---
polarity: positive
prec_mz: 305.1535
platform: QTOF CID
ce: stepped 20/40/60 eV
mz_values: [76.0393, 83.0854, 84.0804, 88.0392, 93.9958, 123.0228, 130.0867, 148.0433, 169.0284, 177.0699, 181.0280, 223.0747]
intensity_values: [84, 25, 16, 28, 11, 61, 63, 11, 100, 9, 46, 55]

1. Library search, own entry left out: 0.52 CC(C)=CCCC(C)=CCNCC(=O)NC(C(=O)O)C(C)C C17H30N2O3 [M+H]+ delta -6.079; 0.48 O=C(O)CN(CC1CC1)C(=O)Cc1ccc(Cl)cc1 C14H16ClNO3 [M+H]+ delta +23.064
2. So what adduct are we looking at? [M+H]+
3. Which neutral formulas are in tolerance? C13H24N2O4S (+1.8 ppm), C15H26Cl2N2 (-3.6 ppm), C16H20F4O (+3.9 ppm), C9H23F2N4O3P (-4.5 ppm), C10H23ClF2N4O2 (-5.1 ppm); 29 CHNOPSFCl formulas within 10 ppm
4. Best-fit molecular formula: C13H24N2O4S
5. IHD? 3
6. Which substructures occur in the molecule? carboxylic acid; sulfonamide
7. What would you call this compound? 2-{[cyclohexyl(methyl)sulfamoyl](cyclopropylmethyl)amino}acetic acid
8. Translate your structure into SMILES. C1CC1CN(CC(=O)O)S(=O)(=O)N(C)C1CCCCC1
